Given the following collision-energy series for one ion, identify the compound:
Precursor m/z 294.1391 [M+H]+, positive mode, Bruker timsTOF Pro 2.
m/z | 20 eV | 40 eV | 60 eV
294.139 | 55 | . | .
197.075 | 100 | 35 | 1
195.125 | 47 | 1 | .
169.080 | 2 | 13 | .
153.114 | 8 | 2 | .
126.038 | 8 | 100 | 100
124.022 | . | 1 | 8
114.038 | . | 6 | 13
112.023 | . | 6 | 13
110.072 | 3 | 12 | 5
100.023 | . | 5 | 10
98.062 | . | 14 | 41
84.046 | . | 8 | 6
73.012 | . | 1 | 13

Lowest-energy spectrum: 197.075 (C9H13N2OS+) on top. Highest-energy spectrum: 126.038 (C6H8NS+) on top.
Fragmentation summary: 197.075 C9H13N2OS+, 195.125 C9H15N4O+, 169.080 C8H13N2S+, 126.038 C6H8NS+, 114.038 C5H8NS+, 112.023 C5H6NS+, 110.072 C5H8N3+, 98.062 C5H8NO+
Which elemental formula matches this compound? C13H19N5OS
Report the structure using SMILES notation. C(c1nnc(C)n1C)N1CCOC(c2nc(C)cs2)C1
